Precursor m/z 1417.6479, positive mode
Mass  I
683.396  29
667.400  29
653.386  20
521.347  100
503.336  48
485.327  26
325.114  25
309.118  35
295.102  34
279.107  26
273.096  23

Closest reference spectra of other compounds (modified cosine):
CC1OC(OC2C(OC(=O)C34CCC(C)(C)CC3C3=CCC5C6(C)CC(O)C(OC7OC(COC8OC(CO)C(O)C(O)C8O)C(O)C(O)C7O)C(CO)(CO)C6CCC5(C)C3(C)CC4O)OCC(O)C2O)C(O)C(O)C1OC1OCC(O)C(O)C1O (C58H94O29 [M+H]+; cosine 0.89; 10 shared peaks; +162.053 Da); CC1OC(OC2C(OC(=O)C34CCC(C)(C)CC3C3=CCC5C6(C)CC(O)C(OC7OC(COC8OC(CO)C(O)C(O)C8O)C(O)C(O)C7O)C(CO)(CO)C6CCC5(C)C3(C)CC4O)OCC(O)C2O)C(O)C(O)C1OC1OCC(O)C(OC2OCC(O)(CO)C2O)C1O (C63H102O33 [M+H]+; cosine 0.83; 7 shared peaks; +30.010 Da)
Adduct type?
[M+H]+
Determine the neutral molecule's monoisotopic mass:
1416.6409
Formula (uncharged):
C64H104O34
What's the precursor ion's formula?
C64H105O34+
Peak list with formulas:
325.114 C12H21O10+; 309.118 C12H21O9+; 295.102 C11H19O9+; 279.107 C11H19O8+; 273.096 C12H17O7+
RDBE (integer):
13
Based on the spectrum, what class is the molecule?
Prenol lipids
From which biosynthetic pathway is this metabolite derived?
Terpenoids / Triterpenoids / Oleanane triterpenoids
Structural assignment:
CC1OC(OC2C(OC(=O)C34CCC(C)(C)CC3C3=CCC5C6(C)CC(O)C(OC7OC(COC8OC(COC9OC(CO)C(O)C(O)C9O)C(O)C(O)C8O)C(O)C(O)C7O)C(CO)(CO)C6CCC5(C)C3(C)CC4O)OCC(O)C2O)C(O)C(O)C1OC1OCC(O)C(O)C1O
What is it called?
Deapi-platycoside E
Instrument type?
Orbitrap ID-X
Collision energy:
NCE 15
